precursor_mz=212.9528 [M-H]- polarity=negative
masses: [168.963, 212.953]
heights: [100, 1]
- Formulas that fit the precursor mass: C6H5Cl2FO3 (+0.5 ppm), C6H3N2O3PS (-0.6 ppm), C5H5ClFO4P (+1.3 ppm), C7H3ClN2O2S (-1.4 ppm), C4HClF2N2O4 (+3.7 ppm)
- From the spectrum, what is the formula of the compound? C7H3ClN2O2S
- Label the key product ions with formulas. 168.963 C6H2ClN2S-
- Total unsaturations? 7
- Which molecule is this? 4-CHLOROTHIENO[2,3-D]PYRIMIDINE-6-CARBOXYLIC ACID
- SMILES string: O=C(O)c1cc2c(Cl)ncnc2s1
- Instrument: Orbitrap ID-X
- Which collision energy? 20% (normalized)
